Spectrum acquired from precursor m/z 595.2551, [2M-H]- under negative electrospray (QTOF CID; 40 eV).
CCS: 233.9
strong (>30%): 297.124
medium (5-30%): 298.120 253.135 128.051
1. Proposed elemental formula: C17H18N2O3
2. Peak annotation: 297.124 C17H17N2O3-; 253.135 C16H17N2O-; 128.051 C9H6N-
3. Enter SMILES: CC1CCC(C(=O)O)CN1C(=O)c1cccc2cccnc12
